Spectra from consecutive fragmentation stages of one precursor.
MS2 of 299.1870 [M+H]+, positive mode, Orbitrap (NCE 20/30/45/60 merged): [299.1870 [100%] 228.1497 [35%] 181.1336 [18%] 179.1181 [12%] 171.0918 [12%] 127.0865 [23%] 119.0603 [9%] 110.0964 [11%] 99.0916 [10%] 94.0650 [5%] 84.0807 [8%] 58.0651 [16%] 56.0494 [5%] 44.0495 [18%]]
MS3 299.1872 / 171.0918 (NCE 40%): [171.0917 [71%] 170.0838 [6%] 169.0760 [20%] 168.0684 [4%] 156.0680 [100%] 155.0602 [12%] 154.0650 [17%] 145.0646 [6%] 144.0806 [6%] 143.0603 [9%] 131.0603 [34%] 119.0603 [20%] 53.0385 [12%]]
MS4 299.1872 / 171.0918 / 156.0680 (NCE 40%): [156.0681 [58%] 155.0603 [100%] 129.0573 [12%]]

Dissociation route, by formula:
C17H23N4O+, minus C6H12N2O gives C11H11N2+, minus CH3 gives C10H8N2+
Question: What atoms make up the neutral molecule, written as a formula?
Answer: C17H22N4O
Question: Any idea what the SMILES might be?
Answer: C1CN(C)C(=O)C1N1CCC(c2c[nH]c3ncccc23)CC1
